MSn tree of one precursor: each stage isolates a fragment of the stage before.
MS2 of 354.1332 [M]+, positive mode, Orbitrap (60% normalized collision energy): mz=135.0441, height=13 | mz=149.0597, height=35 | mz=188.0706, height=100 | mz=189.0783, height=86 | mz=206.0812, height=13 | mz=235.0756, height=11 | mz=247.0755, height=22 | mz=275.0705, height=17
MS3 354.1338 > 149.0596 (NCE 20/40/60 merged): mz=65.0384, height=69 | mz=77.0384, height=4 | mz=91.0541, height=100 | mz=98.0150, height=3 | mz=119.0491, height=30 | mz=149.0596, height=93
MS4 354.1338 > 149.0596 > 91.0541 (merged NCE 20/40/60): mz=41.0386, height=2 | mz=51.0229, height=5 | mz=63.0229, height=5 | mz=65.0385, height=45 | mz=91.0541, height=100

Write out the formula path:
C20H20NO5+ -(C11H11NO3)-> C9H9O2+ -(C2H2O2)-> C7H7+
Formula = C20H20NO5+
Class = Protoberberine alkaloids and derivatives
Smiles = C[N+]12CCc3cc4c(cc3C1(O)Cc1ccc3c(c1C2)OCO3)OCO4
Name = Hydroprotopine
